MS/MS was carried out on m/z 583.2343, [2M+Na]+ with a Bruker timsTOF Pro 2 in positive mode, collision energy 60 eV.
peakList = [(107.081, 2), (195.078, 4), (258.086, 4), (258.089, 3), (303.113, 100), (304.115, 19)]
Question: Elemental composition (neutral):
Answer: C14H17FN2O3
Question: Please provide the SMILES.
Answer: Cc1cc(F)cc(C(=O)N2CCCC(O)(C(N)=O)C2)c1
